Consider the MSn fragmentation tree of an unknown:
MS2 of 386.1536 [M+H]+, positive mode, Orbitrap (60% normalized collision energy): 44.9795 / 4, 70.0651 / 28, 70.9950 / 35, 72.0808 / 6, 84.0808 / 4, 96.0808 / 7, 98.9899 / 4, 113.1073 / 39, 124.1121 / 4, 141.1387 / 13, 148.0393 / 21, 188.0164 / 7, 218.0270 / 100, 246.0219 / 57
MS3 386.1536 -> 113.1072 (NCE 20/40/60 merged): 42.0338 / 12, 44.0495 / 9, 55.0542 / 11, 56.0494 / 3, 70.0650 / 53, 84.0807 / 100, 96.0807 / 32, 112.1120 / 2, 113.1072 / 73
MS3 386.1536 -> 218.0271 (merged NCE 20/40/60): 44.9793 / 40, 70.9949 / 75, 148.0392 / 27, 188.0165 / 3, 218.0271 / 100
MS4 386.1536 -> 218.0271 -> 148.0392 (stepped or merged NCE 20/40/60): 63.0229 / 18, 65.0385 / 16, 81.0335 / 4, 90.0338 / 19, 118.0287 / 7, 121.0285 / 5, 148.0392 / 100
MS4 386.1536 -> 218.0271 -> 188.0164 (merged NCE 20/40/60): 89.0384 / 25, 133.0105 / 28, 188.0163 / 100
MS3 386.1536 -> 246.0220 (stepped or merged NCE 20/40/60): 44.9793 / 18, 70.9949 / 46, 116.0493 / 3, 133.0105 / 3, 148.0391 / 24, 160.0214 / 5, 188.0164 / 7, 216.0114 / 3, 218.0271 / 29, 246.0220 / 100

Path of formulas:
C20H24N3O3S+ -(C14H11NO3S)-> C6H13N2+
C20H24N3O3S+ -(C9H16N2O)-> C11H8NO2S+ -(CH2O)-> C10H6NOS+
C20H24N3O3S+ -(C8H16N2)-> C12H8NO3S+
1. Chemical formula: C20H23N3O3S
2. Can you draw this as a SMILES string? c1cc(-c2nc(CC(=O)N3CCC(N4CCCC4)C3)cs2)cc2c1OCO2
